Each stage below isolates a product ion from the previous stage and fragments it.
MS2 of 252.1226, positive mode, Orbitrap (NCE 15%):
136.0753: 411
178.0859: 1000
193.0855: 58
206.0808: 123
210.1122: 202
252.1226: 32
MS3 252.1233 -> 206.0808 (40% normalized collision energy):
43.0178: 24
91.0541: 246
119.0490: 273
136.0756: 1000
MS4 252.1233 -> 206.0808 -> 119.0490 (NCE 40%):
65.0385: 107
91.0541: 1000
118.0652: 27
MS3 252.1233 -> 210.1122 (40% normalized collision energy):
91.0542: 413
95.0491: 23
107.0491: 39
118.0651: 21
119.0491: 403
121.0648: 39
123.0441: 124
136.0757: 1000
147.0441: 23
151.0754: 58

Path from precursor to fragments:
C13H18NO4+ -(C2H6O)-> C11H12NO3+ -(C3H5NO2)-> C8H7O+
C13H18NO4+ -(C2H2O)-> C11H16NO3+
Question: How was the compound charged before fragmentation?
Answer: [M+H]+
Question: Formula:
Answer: C13H17NO4
Question: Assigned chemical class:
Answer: Amino acids, peptides, and analogues
Question: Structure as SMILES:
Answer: CCOC(=O)C(Cc1ccc(O)cc1)NC(C)=O
